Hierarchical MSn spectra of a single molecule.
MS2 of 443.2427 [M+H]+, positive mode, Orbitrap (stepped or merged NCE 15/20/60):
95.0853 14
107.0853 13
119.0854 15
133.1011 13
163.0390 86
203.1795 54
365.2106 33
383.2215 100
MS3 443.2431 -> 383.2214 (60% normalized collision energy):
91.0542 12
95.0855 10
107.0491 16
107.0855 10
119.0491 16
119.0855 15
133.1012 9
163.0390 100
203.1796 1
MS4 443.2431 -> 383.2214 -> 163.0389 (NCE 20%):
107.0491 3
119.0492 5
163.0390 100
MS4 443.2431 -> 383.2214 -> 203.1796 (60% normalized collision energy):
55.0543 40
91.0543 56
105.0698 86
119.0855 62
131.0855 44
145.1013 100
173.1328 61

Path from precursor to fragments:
C26H35O6+ -(C2H4O2)-> C24H31O4+ -(C15H24O)-> C9H7O3+
C26H35O6+ -(C2H4O2)-> C24H31O4+ -(C9H8O4)-> C15H23+
Q: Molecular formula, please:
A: C26H34O6
Q: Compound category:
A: Coumarins and derivatives
Q: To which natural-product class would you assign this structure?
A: Shikimates and Phenylpropanoids > Coumarins
Q: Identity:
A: 3-O-Acetylepisamarcandin
Q: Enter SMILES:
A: CC(=O)OC1CCC2(C)C(COc3ccc4ccc(=O)oc4c3)C(C)(O)CCC2C1(C)C
Q: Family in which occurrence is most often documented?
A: Apiaceae
